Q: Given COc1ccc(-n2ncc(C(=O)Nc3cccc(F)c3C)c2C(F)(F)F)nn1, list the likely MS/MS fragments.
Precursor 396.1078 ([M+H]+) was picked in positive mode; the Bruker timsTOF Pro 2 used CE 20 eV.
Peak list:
high, 30-100% at m/z 396.109 376.103.
mid, 5-30% at m/z 356.097.
low, 0-5% at m/z 336.090 293.060.
CCS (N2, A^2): 185.8
